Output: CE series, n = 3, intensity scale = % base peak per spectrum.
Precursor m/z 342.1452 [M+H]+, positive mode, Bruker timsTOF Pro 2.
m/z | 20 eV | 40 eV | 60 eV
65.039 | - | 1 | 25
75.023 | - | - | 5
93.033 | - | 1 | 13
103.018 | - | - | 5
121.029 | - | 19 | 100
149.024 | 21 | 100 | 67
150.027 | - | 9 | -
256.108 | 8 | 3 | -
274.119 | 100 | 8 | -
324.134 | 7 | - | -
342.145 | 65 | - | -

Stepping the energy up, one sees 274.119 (C14H16N3O3+) lose its lead to 121.029 (C7H5O2+).
- Annotate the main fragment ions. 274.119 C14H16N3O3+; 149.024 C8H5O3+; 121.029 C7H5O2+; 93.033 C6H5O+; 65.039 C5H5+
- What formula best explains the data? C18H19N3O4
- Any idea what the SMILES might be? c1ccc(C(=O)N2CCCC(c3noc(C4CC4)n3)C2)cc1C(=O)O
